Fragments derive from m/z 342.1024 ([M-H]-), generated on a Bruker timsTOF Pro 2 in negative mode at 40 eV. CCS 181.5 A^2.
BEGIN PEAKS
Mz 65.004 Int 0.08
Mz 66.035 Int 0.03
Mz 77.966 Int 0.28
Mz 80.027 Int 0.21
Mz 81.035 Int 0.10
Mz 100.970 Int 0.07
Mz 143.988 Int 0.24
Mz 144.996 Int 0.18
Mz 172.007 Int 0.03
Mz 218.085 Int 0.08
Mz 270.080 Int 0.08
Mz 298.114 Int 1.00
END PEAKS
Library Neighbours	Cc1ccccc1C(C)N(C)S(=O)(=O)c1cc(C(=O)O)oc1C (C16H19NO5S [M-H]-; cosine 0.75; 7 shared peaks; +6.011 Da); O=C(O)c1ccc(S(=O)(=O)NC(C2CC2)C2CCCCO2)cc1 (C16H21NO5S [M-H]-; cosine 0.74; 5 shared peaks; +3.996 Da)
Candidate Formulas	C12H22FNO7S (-1.2 ppm), C15H21NO6S (+2.1 ppm), C16H23ClNO3P (-2.1 ppm), C13H18ClF4N3O (+6.5 ppm), C8H22ClN9S2 (-9.1 ppm); 69 CHNOPSFCl formulas within 10 ppm
Formula	C15H21NO6S
Neutral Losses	CO2 (carbon dioxide) to 298.114
Smiles	COCC1(C2CCC2)CN(S(=O)(=O)c2cc(C(=O)O)oc2C)C1
